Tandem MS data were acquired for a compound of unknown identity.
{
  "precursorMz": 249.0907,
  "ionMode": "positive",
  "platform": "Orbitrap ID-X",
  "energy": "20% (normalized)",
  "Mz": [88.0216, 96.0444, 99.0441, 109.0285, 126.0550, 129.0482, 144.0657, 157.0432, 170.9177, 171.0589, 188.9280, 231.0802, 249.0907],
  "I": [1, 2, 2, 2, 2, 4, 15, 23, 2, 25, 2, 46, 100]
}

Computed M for [M+H]+: 249.0907 - 1.0073 = 248.0834
The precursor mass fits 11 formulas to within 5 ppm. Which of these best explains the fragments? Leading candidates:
C7H10F2N6O2 +0.4 ppm, 43%
C9H13F5O2 -0.6 ppm, 37%
C17H12O2 -1.2 ppm, 39%
C9H16N2O4S +1.4 ppm, 97%
Flag: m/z 171.0589 has no C7H10F2N6O2-derived formula; C9H16N2O4S gives C7H11N2OS+.
Most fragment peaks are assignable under C9H16N2O4S, so it is kept (+1.4 ppm, RDBE 3).
Here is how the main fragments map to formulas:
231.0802 C9H15N2O3S+, loss of water (H2O)
171.0589 C7H11N2OS+, loss of C2H6O3
157.0432 C6H9N2OS+, loss of C3H8O3
144.0657 C6H10NO3+, loss of C3H7NOS
129.0482 C5H9N2S+, loss of C4H8O4
Record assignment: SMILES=CCNC1=NC2C(OC(CO)C(O)C2O)S1; formula=C9H16N2O4S
